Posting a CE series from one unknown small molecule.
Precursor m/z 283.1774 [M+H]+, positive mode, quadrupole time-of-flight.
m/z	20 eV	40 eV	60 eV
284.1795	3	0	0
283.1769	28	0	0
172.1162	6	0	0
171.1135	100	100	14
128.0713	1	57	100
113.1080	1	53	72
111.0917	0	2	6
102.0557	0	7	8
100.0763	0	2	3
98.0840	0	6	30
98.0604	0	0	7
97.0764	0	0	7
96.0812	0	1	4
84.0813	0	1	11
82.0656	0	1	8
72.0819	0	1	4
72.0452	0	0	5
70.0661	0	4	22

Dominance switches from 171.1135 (C8H15N2O2+) to 128.0713 (C6H10NO2+) across the collision energy range.
Question: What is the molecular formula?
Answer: C13H22N4O3
Question: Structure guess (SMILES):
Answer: CC(C(=O)N(C)CCC#N)N1CCN(C(=O)CO)CC1
